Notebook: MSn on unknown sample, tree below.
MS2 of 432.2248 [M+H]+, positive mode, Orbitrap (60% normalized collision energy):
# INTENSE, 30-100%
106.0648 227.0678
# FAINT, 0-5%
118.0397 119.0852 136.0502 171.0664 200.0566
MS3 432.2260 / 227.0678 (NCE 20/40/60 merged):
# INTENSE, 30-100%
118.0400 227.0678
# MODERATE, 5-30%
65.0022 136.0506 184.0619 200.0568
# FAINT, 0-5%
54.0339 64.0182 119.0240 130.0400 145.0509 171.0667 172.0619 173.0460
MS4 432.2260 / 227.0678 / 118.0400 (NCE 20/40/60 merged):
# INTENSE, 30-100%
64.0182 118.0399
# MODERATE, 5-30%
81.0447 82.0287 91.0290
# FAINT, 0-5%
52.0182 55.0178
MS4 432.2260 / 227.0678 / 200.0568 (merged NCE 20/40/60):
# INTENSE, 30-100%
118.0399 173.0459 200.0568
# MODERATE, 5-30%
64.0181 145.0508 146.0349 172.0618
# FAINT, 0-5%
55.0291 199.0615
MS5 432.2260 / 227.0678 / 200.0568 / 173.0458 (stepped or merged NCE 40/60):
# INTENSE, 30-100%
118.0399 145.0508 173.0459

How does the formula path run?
C22H26N9O+, minus C12H19N3 gives C10H7N6O+, minus C4H3N3O gives C6H4N3+
C22H26N9O+, minus C12H19N3 gives C10H7N6O+, minus CHN gives C9H6N5O+, minus CHN gives C8H5N4O+
Formula	C22H25N9O
Smiles	CN1CCN(Cc2ccc(NC(=O)c3[nH]ncc3Nc3ncnc4[nH]ccc34)cc2)CC1
